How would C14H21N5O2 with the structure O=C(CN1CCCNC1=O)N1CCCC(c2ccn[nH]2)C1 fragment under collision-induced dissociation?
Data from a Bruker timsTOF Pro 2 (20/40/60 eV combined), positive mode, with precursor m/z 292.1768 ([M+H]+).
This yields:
70.0662 [0.033]
81.0458 [0.041]
83.0613 [0.034]
113.0716 [0.532]
123.0923 [0.053]
135.0924 [0.034]
141.0666 [0.267]
152.1192 [1.000]
